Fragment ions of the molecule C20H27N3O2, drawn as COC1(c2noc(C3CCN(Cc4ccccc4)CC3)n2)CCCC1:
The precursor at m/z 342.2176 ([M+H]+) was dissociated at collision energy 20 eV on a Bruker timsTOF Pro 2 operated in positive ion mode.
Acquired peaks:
TALL (over 30%): 244.1453 [C14H18N3O+], 342.2184 [C20H28N3O2+]
MEDIUM (5 to 30%): 99.0810 [C6H11O+], 202.1234, 310.1921 [C19H24N3O+]
SHORT (up to 5%): 91.0548 [C7H7+], 112.0763, 172.1128 [C12H14N+]
Ion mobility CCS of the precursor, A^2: 178.8
